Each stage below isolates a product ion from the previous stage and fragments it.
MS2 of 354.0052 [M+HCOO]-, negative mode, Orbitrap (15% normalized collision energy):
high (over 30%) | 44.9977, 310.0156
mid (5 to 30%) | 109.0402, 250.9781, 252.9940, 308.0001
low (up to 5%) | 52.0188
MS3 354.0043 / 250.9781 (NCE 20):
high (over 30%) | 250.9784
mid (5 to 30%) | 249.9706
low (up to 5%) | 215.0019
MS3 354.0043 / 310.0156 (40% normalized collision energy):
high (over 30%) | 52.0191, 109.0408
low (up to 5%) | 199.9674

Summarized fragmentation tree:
C14H10Cl2N3O4-, minus C3H5NO3 gives C11H5Cl2N2O-
C14H10Cl2N3O4-, minus CO2 gives C13H10Cl2N3O2-
Question: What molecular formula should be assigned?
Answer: C13H9Cl2N3O2
Question: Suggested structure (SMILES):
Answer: Cn1c(=O)c(C#N)cn(Cc2ccc(Cl)c(Cl)c2)c1=O
